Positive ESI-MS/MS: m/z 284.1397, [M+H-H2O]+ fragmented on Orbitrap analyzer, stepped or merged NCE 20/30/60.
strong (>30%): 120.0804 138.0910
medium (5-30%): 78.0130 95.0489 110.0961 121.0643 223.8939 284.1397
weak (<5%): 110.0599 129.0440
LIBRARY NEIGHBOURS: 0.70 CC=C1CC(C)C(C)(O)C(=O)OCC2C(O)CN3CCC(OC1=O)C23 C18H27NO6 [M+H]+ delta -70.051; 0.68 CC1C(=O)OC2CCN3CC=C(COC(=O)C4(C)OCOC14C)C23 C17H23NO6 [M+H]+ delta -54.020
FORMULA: C16H19N3O3
FRAGMENTS: 138.0910 C8H12NO+, 121.0643 C8H9O+, 120.0804 C8H10N+, 110.0961 C7H12N+, 95.0489 C6H7O+
CLASS: Organoheterocyclic compounds / Diazanaphthalenes
NP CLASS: Alkaloids; Anthranilic acid alkaloids
SMILES: O=C(CC1NCCCC1O)Cn1cnc2ccccc2c1=O
NAME: Febrifugine
REPORTED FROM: Hydrangea febrifuga, Hydrangea macrophylla
